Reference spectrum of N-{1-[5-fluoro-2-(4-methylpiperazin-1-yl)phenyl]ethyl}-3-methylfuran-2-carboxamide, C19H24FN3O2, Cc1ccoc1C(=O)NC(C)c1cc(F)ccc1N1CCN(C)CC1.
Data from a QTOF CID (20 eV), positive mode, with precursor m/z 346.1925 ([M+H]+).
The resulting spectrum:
+++ (> 30 %): [221.145 346.193]
++ (5–30 %): [152.071 178.104 195.130]
+ (≤ 5 %): [109.029 206.122]
